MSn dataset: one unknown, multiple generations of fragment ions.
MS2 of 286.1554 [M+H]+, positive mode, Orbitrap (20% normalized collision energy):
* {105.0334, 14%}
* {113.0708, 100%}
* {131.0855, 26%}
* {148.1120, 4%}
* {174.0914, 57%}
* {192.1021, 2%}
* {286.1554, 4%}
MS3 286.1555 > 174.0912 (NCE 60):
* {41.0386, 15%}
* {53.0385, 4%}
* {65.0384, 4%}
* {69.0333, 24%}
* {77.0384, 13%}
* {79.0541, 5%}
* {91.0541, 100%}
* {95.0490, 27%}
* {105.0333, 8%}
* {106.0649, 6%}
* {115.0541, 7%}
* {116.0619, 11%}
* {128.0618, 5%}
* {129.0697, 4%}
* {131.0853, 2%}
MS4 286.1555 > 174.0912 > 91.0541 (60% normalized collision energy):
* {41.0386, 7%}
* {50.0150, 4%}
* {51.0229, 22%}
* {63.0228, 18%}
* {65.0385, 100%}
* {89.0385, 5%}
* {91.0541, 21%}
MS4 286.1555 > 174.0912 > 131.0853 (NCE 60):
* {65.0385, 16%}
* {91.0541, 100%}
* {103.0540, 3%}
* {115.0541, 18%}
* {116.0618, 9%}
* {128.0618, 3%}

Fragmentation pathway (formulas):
C16H20N3O2+ -(C5H8N2O)-> C11H12NO+ -(C4H5NO)-> C7H7+
C16H20N3O2+ -(C5H8N2O)-> C11H12NO+ -(CHNO)-> C10H11+
FORMULA	C16H19N3O2
NAME	N-[(5-methyl-1,2-oxazol-3-yl)methyl]-2-phenylpyrrolidine-1-carboxamide
SMILES	Cc1cc(CNC(=O)N2CCCC2c2ccccc2)no1
